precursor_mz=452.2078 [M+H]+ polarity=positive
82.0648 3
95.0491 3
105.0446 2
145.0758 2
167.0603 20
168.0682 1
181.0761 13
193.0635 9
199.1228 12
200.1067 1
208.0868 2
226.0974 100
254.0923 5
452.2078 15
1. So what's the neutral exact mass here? 451.2008
2. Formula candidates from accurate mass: C27H25N5O2 (-0.7 ppm), C24H29ClF3N3 (+0.7 ppm), C21H30ClF4N3O (-1.8 ppm); 77 CHNOPSFCl formulas within 5 ppm
3. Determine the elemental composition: C27H25N5O2
4. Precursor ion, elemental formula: C27H26N5O2+
5. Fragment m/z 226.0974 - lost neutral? C14H14N2O
6. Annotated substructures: amide, lactam, benzene ring, pyridine, piperidine, pyrazole
7. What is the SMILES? Cc1nn(-c2ccccc2)c2nc(C(=O)N3CCC(C4C(=O)Nc5ccccc54)CC3)ccc12
8. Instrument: Orbitrap ID-X
9. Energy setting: stepped or merged NCE 20/45/60
